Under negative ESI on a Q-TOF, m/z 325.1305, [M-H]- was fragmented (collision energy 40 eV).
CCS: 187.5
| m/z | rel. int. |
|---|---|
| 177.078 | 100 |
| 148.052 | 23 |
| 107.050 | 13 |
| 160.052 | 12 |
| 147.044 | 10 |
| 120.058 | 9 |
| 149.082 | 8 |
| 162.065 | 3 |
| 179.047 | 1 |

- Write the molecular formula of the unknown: C17H18N4O3
- Structure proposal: Cc1ccc(OCC(=O)NCCc2nnc(-c3ccco3)[nH]2)cc1
